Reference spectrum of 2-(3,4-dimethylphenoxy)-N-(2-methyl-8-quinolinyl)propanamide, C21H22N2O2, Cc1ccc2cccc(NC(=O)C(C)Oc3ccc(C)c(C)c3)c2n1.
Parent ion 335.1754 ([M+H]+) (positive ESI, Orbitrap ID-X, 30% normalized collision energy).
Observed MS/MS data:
(121.101 5) [C9H13+]; (149.096 73) [C10H13O+]; (158.084 53) [C10H10N2+]; (159.080 10) [C11H11O+]; (159.092 48) [C10H11N2+]; (170.096 5); (185.071 8) [C11H9N2O+]; (185.107 100) [C12H13N2+]; (190.109 5); (196.099 20) [C13H12N2+]; (213.102 14) [C13H13N2O+]; (214.110 69) [C13H14N2O+]; (317.165 13) [C21H21N2O+]; (335.175 66) [C21H23N2O2+]
